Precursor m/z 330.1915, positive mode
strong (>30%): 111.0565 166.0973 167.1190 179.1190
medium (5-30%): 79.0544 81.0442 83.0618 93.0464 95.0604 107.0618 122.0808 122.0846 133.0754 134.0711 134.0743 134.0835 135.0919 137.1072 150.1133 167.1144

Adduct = [M+Na]+
Formula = C15H25N5O2
Fragments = 179.1190 C10H15N2O+, 167.1190 C9H15N2O+, 150.1133 C7H15N2Na+, 122.0846 C7H10N2+, 79.0544 C6H7+
Smiles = O=C(CCn1cncn1)N1CCC(CN2CCOCC2)CC1
Name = 1-{4-[(morpholin-4-yl)methyl]piperidin-1-yl}-3-(1H-1,2,4-triazol-1-yl)propan-1-one
Instrument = Bruker timsTOF Pro 2
Collision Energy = 20/40/60 eV combined
Ccs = 190.6
